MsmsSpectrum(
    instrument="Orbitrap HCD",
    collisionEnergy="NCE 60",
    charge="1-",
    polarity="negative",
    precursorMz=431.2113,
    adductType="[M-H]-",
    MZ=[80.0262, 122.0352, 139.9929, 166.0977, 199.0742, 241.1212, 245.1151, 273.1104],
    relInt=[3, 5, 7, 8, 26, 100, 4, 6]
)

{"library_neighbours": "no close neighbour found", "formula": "C22H32N4O3S", "precursor_ion": "C22H31N4O3S-", "fragments": "199.0742 C11H9N3O-; 166.0977 C8H12N3O-; 122.0352 C5H4N3O-", "smiles": "c1(S(=O)(=O)N(CC)C2CCCCC2)ccc(C(=O)Nc2cc(C)nn2C(C)C)cc1"}
